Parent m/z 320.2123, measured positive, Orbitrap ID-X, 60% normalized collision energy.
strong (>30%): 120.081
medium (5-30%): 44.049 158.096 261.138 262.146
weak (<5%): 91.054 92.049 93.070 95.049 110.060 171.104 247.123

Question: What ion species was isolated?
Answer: [M+H]+
Question: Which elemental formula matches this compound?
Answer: C21H25N3
Question: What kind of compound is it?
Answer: N-alkylindoles
Question: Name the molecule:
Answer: Dimebolin
Question: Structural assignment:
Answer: Cc1ccc2c(c1)c1c(n2CCc2ccc(C)nc2)CCN(C)C1
